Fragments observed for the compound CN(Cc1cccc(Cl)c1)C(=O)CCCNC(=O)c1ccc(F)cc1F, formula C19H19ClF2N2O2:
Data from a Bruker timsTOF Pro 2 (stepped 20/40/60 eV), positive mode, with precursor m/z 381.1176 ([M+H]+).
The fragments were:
m/z (Th) = 113.020,125.016,141.015,156.058,224.084,226.071,381.118
norm. int. = 10,30,100,5,14,16,17
assignment = C6H3F2+,-,C7H3F2O+,C8H11ClN+,C12H15ClNO+,-,C19H20ClF2N2O2+
CCS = 190.4
